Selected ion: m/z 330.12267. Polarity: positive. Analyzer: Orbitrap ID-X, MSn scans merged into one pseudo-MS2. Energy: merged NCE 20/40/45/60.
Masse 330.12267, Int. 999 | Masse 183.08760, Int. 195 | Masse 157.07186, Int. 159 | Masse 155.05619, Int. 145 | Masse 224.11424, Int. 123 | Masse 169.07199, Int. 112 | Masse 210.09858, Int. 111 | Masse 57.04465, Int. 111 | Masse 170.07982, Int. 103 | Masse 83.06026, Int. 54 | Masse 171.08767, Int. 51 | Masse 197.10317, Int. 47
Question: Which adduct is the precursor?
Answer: [M+H]+
Question: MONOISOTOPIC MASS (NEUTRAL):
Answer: 329.1158
Question: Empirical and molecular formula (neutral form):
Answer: C12H19N5O4S
Question: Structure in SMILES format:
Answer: COc1nc(OC)nc(N2CCN(S(=O)(=O)C3CC3)CC2)n1
